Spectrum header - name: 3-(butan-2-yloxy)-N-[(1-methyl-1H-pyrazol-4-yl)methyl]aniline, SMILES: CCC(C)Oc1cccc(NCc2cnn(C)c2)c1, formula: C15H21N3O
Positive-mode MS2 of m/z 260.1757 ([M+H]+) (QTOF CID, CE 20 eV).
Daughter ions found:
big peaks (above 30% of base peak) | 95.0604; 122.0603; 204.1131
mid-size peaks (5-30%) | 83.0605; 260.1761
small peaks (below 5%) | 178.1219
